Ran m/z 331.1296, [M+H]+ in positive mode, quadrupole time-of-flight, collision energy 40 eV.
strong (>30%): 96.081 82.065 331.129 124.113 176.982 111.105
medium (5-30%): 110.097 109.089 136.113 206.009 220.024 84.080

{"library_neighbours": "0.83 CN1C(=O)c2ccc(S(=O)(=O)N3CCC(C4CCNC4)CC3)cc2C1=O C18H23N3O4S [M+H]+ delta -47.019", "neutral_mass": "330.1214", "formula": "C15H20F2N2O2S", "fragments": "206.009 C7H6F2NO2S+, 176.982 C6H3F2O2S+, 124.113 C8H14N+, 111.105 C7H13N+, 110.097 C7H12N+, 109.089 C7H11N+, 96.081 C6H10N+, 82.065 C5H8N+", "smiles": "O=S(=O)(c1cc(F)ccc1F)N1CCC(C2CCNC2)CC1", "name": "1-(2,5-difluorobenzenesulfonyl)-4-(pyrrolidin-3-yl)piperidine"}
